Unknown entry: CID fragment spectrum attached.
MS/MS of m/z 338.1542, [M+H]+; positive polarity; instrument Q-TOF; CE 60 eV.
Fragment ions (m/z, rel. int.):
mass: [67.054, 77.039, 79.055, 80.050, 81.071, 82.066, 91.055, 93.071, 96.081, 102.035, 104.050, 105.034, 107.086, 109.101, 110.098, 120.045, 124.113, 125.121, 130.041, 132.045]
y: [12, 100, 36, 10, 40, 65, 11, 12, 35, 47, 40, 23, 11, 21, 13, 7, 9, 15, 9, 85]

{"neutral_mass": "337.1460", "precursor_ion": "C16H24N3O3S+", "fragments": "132.045 C8H6NO+, 104.050 C7H6N+, 102.035 C7H4N+, 96.081 C6H10N+, 82.066 C5H8N+, 81.071 C6H9+, 79.055 C6H7+, 77.039 C6H5+", "formula": "C16H23N3O3S", "name": "N-[(1-aminocycloheptyl)methyl]-1-(1,2-benzoxazol-3-yl)methanesulfonamide", "smiles": "NC1(CNS(=O)(=O)Cc2noc3ccccc23)CCCCCC1"}
